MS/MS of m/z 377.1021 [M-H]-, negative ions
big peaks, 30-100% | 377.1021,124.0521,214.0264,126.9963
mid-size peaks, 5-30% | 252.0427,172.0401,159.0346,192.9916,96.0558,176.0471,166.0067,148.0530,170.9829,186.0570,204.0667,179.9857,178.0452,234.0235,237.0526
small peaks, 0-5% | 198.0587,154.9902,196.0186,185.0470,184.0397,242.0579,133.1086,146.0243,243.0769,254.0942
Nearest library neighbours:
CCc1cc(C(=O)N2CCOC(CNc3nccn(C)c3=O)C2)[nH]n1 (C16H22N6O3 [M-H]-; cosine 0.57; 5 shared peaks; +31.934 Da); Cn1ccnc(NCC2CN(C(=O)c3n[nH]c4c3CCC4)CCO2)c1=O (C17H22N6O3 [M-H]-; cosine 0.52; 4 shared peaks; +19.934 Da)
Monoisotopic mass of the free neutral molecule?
378.1095
Formula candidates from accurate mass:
C17H19ClN4O4 (-0.3 ppm), C15H16ClFN8O (-6.8 ppm), C16H24FO5PS (+7.3 ppm), C20H23FO2S2 (-7.9 ppm); 149 CHNOPSFCl formulas within 10 ppm
From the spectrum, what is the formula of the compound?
C17H19ClN4O4
What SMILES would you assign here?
Cn1ccnc(NCC2CN(C(=O)c3cc(O)ccc3Cl)CCO2)c1=O
Compound:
3-({[4-(2-chloro-5-hydroxybenzoyl)morpholin-2-yl]methyl}amino)-1-methyl-1,2-dihydropyrazin-2-one
Instrument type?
Bruker timsTOF Pro 2
Which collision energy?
40 eV
Collision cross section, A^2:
185.8
